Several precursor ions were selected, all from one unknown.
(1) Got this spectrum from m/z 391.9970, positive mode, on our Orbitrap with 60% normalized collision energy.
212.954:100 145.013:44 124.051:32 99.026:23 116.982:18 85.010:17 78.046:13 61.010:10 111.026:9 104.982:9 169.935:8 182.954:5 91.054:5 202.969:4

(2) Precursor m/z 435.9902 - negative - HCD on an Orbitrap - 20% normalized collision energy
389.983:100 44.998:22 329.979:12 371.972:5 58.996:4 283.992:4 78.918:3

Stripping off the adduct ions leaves 390.9897 from 391.9970 as [M+H]+; 390.9920 from 435.9902 as [M+HCOO]-.
Q: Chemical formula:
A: C14H18BrNO3S2
Q: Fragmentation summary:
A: from the [M+H]+ precursor, 212.954 C8H6BrO2+, 145.013 C6H9S2+, 116.982 C4H5S2+, 99.026 C5H7S+, 85.010 C4H5S+
Q: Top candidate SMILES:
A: COc1ccc(Br)c(C(=O)NCC2(O)CSCCSC2)c1
Q: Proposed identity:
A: 2-Bromo-N-[(6-hydroxy-1,4-dithiepan-6-yl)methyl]-5-methoxybenzamide
